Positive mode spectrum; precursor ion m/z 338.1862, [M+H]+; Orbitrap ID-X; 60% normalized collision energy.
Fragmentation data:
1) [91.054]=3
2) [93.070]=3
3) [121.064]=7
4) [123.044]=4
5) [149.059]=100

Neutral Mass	337.1790
Formula	C20H23N3O2
Fragments	149.059 C9H9O2+, 123.044 C7H7O2+, 121.064 C8H9O+
Smiles	c1ccc(N2CC3CCN(Cc4ccc5c(c4)OCCO5)C3C2)nc1
